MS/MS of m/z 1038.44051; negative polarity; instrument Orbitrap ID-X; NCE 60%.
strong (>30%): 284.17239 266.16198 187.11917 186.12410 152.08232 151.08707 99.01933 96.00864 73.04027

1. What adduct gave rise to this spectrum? [M+HCOO]-
2. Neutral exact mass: 993.4412
3. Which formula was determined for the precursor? C44H68N11O14S2-
4. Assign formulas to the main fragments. 187.11917 C7H15N4O2-, 152.08232 C7H10N3O-, 99.01933 C3H3N2O2-, 73.04027 C2H5N2O-
5. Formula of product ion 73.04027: C2H5N2O-
6. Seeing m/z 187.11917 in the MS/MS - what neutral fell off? C37H53N7O12S2
7. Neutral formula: C43H67N11O12S2
8. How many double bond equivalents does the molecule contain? 16
9. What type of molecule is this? Carboxylic acids and derivatives / Amino acids, peptides, and analogues
10. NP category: Amino acids and Peptides / Oligopeptides
11. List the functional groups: amide, lactam, alcohol, primary amine, benzene ring, pyrrolidine
12. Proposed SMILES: CCOc1ccc(CC2NC(=O)CCSSCC(C(=O)N3CCCC3C(=O)NC(CCCN)C(=O)NCC(N)=O)NC(=O)C(CC(N)=O)NC(=O)C(C(C)O)NC(=O)C(C(C)CC)NC2=O)cc1
13. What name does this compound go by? Atosiban
